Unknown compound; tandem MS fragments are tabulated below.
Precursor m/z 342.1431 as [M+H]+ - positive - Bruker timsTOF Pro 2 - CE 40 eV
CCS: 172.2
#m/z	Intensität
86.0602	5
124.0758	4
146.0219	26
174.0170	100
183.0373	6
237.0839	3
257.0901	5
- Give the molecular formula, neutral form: C16H18F3N3O2
- List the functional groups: amide; lactam; pyridine; piperidine; trifluoromethyl
- Predicted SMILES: O=C(c1cnccc1C(F)(F)F)N1CCC(N2CCCC2=O)CC1
